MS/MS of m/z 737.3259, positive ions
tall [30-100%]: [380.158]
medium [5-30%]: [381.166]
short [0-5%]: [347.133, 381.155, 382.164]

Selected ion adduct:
[2M+Na]+
Provide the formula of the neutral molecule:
C19H23N3O4
Fragmentation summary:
380.158 C19H23N3NaO4+
Instrument:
Bruker timsTOF Pro 2
CE:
stepped 20/40/60 eV
Collision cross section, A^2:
276.0
